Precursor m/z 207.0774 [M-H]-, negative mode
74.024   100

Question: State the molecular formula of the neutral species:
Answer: C10H12N2O3
Question: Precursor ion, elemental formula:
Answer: C10H11N2O3-
Question: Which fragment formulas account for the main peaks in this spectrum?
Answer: 74.024 C2H4NO2-
Question: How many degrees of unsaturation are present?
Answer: 6
Question: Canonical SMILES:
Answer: Cc1cccc(NC(=O)NCC(=O)O)c1
Question: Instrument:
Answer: Orbitrap ID-X
Question: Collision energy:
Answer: NCE 60
